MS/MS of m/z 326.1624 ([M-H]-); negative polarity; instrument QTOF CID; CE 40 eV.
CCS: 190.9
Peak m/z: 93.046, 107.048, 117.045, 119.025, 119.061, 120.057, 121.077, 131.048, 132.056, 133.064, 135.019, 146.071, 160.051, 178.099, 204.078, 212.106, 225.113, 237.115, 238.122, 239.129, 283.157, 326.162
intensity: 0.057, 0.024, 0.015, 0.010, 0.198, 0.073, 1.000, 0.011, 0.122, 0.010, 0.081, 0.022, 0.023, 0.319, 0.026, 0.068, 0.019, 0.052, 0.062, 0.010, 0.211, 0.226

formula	C17H21N5O2
fragments	283.157 C16H19N4O-; 178.099 C9H12N3O-; 132.056 C7H6N3-; 121.077 C7H9N2-; 119.061 C7H7N2-
smiles	O=C(Nc1ccc(N2CCOCC2)cn1)c1[nH]nc2c1CCCC2
